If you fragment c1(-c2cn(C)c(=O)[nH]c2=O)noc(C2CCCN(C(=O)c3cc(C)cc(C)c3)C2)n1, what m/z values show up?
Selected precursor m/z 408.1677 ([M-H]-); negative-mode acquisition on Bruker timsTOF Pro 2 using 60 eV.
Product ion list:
147.081: 0.15 "C10H11O-", 149.060: 0.26, 174.091: 0.89 "C11H12NO-", 216.142: 0.03, 284.134: 0.20, 284.140: 1.00 "C16H18N3O2-", 284.151: 0.22
CCS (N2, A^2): 205.1
